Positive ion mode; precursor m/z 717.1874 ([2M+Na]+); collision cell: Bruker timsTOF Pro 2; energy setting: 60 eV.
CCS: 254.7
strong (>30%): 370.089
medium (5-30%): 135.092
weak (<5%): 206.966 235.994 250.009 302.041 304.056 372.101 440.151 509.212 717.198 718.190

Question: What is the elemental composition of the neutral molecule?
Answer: C18H18FNO3S
Question: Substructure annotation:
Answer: sulfonamide; benzene ring; pyrrolidine; aryl fluoride
Question: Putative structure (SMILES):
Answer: O=S(=O)(Cc1cccc(F)c1)N1CCC2(C1)OCc1ccccc12
